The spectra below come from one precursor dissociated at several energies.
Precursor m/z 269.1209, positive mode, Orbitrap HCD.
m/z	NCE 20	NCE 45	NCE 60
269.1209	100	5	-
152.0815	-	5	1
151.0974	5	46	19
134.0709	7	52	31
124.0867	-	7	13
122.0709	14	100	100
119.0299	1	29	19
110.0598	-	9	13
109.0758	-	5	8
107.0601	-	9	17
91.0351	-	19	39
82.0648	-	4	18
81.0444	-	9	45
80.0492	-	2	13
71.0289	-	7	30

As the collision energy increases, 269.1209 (C12H15F2N4O+) gives way to 122.0709 (C6H8N3+) as the dominant ion.
- What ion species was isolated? [M+H]+
- What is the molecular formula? C12H14F2N4O
- Can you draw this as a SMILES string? Nc1ncc2c(n1)CCN(C(=O)C1CC1C(F)F)C2
